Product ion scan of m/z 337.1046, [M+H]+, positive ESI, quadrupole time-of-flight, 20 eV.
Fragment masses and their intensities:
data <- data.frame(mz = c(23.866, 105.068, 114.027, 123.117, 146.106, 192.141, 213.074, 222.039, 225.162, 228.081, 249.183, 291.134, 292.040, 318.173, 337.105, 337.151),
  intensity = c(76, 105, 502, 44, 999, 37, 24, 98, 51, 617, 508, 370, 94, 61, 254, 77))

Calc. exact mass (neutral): 336.0966. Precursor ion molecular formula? C16H21N2O2S2+. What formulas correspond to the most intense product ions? 114.027 C4H6N2S+. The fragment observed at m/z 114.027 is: C4H6N2S+. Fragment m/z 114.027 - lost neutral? C12H15O2S. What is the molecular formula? C16H20N2O2S2. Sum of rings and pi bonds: 8. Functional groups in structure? sulfonamide; benzene ring; thiophene. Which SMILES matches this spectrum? CN(C)S(=O)(=O)N(Cc1cccs1)C1Cc2ccccc2C1.
